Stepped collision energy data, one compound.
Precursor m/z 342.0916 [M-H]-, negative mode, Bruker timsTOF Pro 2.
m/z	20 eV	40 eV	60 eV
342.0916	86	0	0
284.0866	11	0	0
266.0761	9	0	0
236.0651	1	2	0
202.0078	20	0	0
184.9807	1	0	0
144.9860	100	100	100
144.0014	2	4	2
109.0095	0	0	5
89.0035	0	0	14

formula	C16H19ClFNO4
name	2-(4-chloro-3-fluorophenoxy)-N-[(1R,3R)-3-hydroxy-7-oxaspiro[3.5]nonan-1-yl]acetamide
smiles	O=C(COc1ccc(Cl)c(F)c1)NC1CC(O)C12CCOCC2
